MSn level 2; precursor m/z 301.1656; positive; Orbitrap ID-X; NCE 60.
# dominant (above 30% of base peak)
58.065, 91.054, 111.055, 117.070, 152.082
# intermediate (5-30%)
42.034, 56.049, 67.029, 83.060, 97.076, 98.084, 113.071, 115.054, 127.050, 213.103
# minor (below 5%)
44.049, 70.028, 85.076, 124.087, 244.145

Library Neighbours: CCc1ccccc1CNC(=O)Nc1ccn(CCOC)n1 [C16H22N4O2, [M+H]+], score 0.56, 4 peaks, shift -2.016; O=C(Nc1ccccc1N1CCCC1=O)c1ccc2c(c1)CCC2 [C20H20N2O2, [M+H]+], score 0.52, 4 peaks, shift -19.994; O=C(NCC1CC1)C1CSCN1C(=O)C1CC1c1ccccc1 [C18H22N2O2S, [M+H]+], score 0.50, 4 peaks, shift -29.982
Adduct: [M+H]+
Formula: C16H20N4O2
Fragments: 152.082 C7H10N3O+; 117.070 C9H9+; 111.055 C5H7N2O+; 91.054 C7H7+; 58.065 C3H8N+
Diagnostic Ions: 91.054 = benzyl/tropylium
Smiles: Cc1nonc1C(=O)N1CCN(C)C(Cc2ccccc2)C1
